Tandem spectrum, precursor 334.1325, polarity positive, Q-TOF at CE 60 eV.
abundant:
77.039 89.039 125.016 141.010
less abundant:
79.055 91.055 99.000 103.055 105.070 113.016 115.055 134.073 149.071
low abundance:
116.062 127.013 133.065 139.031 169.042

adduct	[M+H]+
neutral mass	333.1244
precursor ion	C17H21ClN3O2+
fragments	141.010 C7H6ClO+; 125.016 C7H6Cl+; 113.016 C6H6Cl+; 89.039 C7H5+; 77.039 C6H5+
diagnostic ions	125.016 = chlorobenzyl, 91.055 = benzyl/tropylium, 77.039 = phenyl
formula	C17H20ClN3O2
rdbe	9
groups	amide; benzene ring; pyrazole; aryl chloride
name	N-[(4-chloro-2-ethoxyphenyl)methyl]-5-cyclopropyl-1-methyl-1H-pyrazole-3-carboxamide
smiles	CCOc1cc(Cl)ccc1CNC(=O)c1cc(C2CC2)n(C)n1
